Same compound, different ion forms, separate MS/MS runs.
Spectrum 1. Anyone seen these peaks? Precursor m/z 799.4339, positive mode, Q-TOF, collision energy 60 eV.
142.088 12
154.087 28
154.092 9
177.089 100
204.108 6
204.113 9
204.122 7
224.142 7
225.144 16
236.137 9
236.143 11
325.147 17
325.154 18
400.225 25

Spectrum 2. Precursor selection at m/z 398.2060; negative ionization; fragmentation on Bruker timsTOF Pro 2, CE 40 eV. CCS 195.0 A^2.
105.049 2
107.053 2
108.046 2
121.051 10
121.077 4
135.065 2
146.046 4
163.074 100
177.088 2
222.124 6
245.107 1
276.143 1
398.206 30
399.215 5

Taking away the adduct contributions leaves 399.2133 from 799.4339 as [2M+H]+; 399.2133 from 398.2060 as [M-H]-.
Formula	C18H25N9O2
Fragments	from the [2M+H]+ precursor, 177.089 C7H9N6+; 154.087 C8H12NO2+; 142.088 C7H12NO2+
Smiles	COCCN1C(=O)CC(CNc2nc(N)nc3c2cnn3C)C1c1cnn(C)c1
